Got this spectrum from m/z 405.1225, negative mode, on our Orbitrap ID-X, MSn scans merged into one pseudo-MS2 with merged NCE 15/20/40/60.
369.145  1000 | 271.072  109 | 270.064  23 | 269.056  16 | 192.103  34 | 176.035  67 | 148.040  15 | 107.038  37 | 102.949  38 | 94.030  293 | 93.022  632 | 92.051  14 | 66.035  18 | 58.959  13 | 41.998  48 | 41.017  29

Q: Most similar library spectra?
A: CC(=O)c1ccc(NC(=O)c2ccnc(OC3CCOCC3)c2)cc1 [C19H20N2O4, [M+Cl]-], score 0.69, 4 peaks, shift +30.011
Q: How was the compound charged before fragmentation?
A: [M+Cl]-
Q: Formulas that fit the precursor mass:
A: C20H22N2O5 (+0.6 ppm), C17H29ClF2O2S (-3.7 ppm), C10H23FN8O4S (-4.3 ppm); 42 CHNOPSFCl formulas within 5 ppm
Q: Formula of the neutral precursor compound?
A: C20H22N2O5
Q: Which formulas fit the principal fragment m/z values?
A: 369.145 C20H21N2O5-; 271.072 C14H11N2O4-; 176.035 C9H6NO3-; 94.030 C5H4NO-; 41.998 CNO-
Q: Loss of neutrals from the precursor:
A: ClH (hydrogen chloride) to 369.145
Q: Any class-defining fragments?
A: 41.998 = cyanate
Q: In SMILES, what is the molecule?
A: COC(=O)c1ccc(NC(=O)c2ccnc(OCC3CCOCC3)c2)cc1
